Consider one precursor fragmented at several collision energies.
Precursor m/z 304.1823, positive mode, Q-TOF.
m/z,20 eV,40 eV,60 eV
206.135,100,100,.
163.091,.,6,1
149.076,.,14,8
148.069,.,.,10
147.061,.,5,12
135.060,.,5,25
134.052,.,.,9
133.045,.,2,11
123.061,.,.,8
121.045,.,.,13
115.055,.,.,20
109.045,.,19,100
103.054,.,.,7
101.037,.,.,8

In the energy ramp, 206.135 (C13H17FN+) starts as the base peak and 109.045 (C7H6F+) ends as it.
Adduct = [M+H]+
Formula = C17H22FN3O
Smiles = CCc1nnc(CN2CCCC(c3ccc(F)cc3)CC2)o1
